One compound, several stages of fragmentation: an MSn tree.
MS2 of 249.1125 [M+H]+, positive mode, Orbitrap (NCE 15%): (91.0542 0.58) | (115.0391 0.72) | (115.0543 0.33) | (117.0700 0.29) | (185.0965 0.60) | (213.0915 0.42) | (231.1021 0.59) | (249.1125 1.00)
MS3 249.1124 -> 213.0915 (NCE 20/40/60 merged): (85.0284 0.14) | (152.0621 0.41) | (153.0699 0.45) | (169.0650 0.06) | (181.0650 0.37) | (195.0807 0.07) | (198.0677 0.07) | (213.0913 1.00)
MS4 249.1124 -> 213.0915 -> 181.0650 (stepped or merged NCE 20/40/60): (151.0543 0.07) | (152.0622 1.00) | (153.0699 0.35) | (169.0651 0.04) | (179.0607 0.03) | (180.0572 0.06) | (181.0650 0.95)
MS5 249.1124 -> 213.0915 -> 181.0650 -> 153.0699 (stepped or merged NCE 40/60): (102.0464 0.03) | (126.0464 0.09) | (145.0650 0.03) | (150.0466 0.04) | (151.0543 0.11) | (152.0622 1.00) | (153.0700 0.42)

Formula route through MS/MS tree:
C14H17O4+ -(H4O2)-> C14H13O2+ -(CH4O)-> C13H9O+ -(CO)-> C12H9+
Chemical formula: C14H16O4. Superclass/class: Phenylpropanoids and polyketides > Kavalactones. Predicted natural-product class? Shikimates and Phenylpropanoids / Styrylpyrones. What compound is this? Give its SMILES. COC1=CC(=O)OC(CCc2ccccc2)C1O. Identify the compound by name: (+)-Dihydrokawain-5-ol.
